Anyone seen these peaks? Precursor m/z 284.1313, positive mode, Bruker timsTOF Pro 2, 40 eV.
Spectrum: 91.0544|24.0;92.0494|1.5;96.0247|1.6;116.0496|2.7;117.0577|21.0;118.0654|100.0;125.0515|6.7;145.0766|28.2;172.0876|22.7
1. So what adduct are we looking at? [M+H]+
2. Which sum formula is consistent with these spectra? C15H14FN5
3. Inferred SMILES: Cc1cc(CNc2ccc(F)cn2)ccc1-n1cncn1
4. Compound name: 5-fluoro-N-{[3-methyl-4-(1H-1,2,4-triazol-1-yl)phenyl]methyl}pyridin-2-amine
